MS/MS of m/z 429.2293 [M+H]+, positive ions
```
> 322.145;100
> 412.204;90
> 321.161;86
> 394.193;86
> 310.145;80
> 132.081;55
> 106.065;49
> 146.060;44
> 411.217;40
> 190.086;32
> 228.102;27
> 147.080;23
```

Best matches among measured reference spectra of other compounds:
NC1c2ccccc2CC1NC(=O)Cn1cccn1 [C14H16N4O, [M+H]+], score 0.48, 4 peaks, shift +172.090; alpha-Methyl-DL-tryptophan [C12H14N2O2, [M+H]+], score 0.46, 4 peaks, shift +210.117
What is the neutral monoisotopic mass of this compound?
428.2212
Possible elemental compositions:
C26H28N4O2 (+1.9 ppm), C22H36O6S (-2.9 ppm), C13H30ClF5N8 (+4.2 ppm); 52 CHNOPSFCl formulas within 5 ppm
Which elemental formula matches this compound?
C26H28N4O2
Peak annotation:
412.204 C26H26N3O2+, 411.217 C26H27N4O+, 394.193 C26H24N3O+, 321.161 C20H21N2O2+, 190.086 C11H12NO2+, 146.060 C9H8NO+, 132.081 C9H10N+, 106.065 C7H8N+
Best-matching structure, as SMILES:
Nc1ccccc1NC(=O)c1ccc(CCCC(=O)Nc2ccc(C3CC3N)cc2)cc1
Can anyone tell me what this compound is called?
CORIN
Instrument:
Orbitrap ID-X
CE:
NCE 20
